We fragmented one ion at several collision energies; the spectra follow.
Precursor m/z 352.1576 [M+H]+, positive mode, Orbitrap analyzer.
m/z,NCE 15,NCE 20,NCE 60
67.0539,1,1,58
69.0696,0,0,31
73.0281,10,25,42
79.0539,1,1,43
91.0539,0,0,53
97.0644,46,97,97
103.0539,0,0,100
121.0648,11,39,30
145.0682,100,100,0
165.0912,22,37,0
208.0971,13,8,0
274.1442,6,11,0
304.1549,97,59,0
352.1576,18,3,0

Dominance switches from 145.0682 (C7H13OS+) to 103.0539 (C8H7+) across the collision energy range.
Q: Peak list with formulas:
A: 304.1549 C17H22NO4+, 274.1442 C16H20NO3+, 208.0971 C11H14NO3+, 165.0912 C10H13O2+, 145.0682 C7H13OS+, 121.0648 C8H9O+, 103.0539 C8H7+, 97.0644 C6H9O+
Q: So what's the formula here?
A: C18H25NO4S
Q: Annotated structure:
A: CSC1(CNC(=O)C2OCCOC2c2ccccc2)CCOCC1
